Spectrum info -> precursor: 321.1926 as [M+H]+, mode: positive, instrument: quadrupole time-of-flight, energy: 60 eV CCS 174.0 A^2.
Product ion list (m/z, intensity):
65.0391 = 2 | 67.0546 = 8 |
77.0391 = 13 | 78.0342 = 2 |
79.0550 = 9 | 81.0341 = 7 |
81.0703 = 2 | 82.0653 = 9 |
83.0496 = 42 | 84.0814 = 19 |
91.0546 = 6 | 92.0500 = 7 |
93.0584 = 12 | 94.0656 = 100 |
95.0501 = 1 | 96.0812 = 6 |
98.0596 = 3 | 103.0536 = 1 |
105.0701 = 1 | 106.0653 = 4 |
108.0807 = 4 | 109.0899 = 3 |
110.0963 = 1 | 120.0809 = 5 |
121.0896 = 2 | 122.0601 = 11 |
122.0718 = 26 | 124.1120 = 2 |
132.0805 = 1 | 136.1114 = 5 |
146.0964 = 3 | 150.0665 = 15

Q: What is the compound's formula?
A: C16H24N4O3
Q: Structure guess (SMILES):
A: CC1(C)CN(C(=O)C2CCCc3[nH]nnc32)CC2(CCOC2)O1
